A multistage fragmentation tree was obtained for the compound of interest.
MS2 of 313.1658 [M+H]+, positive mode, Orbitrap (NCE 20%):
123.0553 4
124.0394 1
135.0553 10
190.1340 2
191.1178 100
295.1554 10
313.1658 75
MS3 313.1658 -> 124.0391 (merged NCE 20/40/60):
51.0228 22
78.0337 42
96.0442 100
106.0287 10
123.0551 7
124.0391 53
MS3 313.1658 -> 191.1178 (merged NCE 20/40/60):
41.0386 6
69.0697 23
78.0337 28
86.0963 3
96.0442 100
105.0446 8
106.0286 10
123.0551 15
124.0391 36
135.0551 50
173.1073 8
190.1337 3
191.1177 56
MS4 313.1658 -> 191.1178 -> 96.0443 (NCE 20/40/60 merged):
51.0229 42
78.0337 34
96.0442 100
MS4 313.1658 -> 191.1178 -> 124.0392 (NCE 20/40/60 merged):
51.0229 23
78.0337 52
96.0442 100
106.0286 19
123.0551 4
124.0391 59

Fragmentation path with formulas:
C17H21N4O2+ -(C6H6N2O)-> C11H15N2O+ -(C6H9N)-> C5H6NO+
formula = C17H20N4O2
name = N,N'-pentane-1,5-diyldipyridine-2-carboxamide
smiles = c1cccnc1C(=O)NCCCCCNC(=O)c1ccccn1
